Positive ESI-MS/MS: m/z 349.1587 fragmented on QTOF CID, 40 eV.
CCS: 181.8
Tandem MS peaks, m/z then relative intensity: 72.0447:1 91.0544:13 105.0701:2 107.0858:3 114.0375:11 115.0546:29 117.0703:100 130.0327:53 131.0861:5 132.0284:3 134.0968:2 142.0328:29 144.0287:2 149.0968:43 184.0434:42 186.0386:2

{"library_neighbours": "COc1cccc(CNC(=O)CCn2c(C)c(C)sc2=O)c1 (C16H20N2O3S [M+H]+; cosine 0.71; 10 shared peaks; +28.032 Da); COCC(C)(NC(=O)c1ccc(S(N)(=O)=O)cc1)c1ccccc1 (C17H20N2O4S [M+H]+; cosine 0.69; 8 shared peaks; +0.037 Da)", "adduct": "[M+H]+", "candidate_formulas": "C13H27F2O6P (+0.3 ppm), C18H24N2O3S (+1.9 ppm), C14H23F2N4O2P (-3.6 ppm), C14H28Cl2F2N2O (-9.3 ppm); 67 CHNOPSFCl formulas within 10 ppm", "formula": "C18H24N2O3S", "precursor_ion": "C18H25N2O3S+", "fragments": "149.0968 C10H13O+; 130.0327 C5H8NOS+; 117.0703 C9H9+", "smiles": "COCC(C)(NC(=O)CCn1c(C)c(C)sc1=O)c1ccccc1"}
